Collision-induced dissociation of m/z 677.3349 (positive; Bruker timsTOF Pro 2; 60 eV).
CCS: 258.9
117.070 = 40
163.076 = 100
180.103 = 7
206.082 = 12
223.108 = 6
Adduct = [2M+H]+
Formula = C20H22N2O3
Smiles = O=C(NCCc1ccc2c(c1)OCCO2)NC1CCc2ccccc21
Name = 1-[2-(2,3-dihydro-1,4-benzodioxin-6-yl)ethyl]-3-(2,3-dihydro-1H-inden-1-yl)urea
